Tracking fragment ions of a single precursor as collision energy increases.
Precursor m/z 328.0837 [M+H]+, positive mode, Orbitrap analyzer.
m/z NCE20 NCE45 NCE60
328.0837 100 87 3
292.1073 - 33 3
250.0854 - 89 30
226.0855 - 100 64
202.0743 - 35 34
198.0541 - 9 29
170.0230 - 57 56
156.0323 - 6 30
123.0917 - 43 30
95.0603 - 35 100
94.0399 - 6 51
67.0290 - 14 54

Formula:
C12H15Cl2N7
Output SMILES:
CCN(CC)c1cc(Cl)nc(Nc2cc(Cl)nc(N)n2)n1
